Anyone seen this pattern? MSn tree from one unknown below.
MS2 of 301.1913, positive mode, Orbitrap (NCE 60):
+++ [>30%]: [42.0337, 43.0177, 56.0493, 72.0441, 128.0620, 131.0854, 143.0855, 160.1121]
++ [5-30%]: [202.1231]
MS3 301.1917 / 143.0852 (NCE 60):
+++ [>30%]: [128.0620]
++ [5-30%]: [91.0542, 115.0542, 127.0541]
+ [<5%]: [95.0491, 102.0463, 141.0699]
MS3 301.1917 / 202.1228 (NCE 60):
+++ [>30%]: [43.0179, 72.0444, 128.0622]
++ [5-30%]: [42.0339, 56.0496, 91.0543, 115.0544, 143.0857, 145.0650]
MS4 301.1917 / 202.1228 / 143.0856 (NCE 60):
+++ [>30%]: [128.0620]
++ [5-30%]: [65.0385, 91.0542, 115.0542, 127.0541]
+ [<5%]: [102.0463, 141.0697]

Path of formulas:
C18H25N2O2+, minus C7H14N2O2 gives C11H11+
C18H25N2O2+, minus C5H9NO gives C13H16NO+, minus C2H5NO gives C11H11+
Which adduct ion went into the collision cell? [M+H]+. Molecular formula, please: C18H24N2O2. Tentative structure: CC(=O)N1CCC(C(=O)NC2CCC2)(c2ccccc2)CC1.
